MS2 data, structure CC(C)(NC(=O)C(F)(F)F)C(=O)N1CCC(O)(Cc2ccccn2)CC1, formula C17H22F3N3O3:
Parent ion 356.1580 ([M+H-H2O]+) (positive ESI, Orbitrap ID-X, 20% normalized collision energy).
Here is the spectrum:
strong (>30%): 356.1577 [C17H21F3N3O2+] 158.0965 [C11H12N+]
medium (5-30%): 146.0965 [C10H12N+] 175.1234 [C11H15N2+]
weak (<5%): 285.0595 149.0223
